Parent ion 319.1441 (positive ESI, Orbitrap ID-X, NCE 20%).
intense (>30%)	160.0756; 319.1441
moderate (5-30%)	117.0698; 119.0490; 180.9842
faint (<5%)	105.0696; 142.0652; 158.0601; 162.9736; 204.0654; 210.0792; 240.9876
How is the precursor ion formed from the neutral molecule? [M+H]+. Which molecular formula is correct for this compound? C20H18N2O2. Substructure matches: amide, benzene ring. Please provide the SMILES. Cc1ccc(-c2cc(C(=O)N3CCc4ccccc4C3)no2)cc1.
